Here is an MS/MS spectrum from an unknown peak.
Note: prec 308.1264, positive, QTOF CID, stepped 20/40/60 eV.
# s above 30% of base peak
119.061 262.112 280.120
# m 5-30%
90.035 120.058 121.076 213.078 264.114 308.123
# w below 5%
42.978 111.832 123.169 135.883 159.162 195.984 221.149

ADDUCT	[M+H]+
FORMULA	C15H13N7O
SMILES	O=C(Nc1cccc(-c2nnn[nH]2)c1)c1ccnc(C2CC2)n1
NAME	2-cyclopropyl-N-[3-(1H-1,2,3,4-tetrazol-5-yl)phenyl]pyrimidine-4-carboxamide
